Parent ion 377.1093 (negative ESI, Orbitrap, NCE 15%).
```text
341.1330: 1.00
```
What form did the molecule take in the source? [M+Cl]-
Assigned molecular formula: C19H22N2O2S
What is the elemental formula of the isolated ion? C19H22ClN2O2S-
Key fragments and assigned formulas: 341.1330 C19H21N2O2S-
Structure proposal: CC(C)c1cccc(C(C)C)c1NC1=NS(=O)(=O)c2ccccc21
